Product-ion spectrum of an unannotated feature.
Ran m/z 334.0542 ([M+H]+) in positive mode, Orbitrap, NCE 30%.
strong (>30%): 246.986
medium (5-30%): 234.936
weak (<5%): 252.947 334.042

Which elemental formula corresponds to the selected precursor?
C13H18Cl2N3OS+
MS2 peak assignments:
246.986 C9H9Cl2N2S+
Annotation, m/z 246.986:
C9H9Cl2N2S+
Identify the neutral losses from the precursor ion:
C4H9NO (morpholine) to 246.986
Formula:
C13H17Cl2N3OS
Which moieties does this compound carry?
tertiary amine, aniline nitrogen, benzene ring, morpholine, aryl chloride
Structure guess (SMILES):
S=C(NCCN1CCOCC1)Nc1ccc(Cl)c(Cl)c1
Best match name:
N-(3,4-dichlorophenyl)-N'-[2-(4-morpholinyl)ethyl]thiourea
